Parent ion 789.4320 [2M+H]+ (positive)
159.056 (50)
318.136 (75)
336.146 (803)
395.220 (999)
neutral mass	394.2117
formula	C21H26N6O2
fragments	395.220 C21H27N6O2+, 336.146 C18H18N5O2+, 318.136 C18H16N5O+
groups	amide, benzene ring, imidazole, pyrazole
smiles	CC(C)NC(=O)c1cnn2c1CC(CNC(=O)c1ccc3c(c1)ncn3C)CC2
instrument	Bruker timsTOF Pro 2
collision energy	20/40/60 eV combined
ccs	271.3
